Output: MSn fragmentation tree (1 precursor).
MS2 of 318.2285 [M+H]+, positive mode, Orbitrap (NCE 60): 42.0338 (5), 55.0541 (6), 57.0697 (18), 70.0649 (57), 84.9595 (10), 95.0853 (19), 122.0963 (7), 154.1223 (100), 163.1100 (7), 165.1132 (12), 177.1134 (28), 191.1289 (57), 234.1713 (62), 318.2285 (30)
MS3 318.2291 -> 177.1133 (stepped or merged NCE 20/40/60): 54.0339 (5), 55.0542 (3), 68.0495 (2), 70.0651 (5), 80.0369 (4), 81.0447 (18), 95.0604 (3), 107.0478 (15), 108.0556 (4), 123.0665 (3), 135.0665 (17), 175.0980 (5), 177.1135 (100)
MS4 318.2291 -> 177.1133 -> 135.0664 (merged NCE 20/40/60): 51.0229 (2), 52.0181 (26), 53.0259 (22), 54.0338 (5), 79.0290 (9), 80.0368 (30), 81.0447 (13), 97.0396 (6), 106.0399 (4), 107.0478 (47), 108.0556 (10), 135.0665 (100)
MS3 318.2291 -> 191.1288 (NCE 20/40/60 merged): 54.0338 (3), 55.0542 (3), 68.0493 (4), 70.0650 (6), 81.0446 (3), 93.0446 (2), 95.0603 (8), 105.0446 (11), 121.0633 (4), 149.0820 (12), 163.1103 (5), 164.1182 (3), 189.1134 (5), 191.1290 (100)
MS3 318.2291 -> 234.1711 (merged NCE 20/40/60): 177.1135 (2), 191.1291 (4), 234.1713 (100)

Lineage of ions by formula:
C17H28N5O+ -(C8H15NO)-> C9H13N4+ -(C3H6)-> C6H7N4+
C17H28N5O+ -(C7H13NO)-> C10H15N4+
C17H28N5O+ -(C5H8O)-> C12H20N5+
Formula: C17H27N5O
Smiles: N1(c2cnnc(N3CCCC3)c2)CCN(C(=O)CCCC)CC1
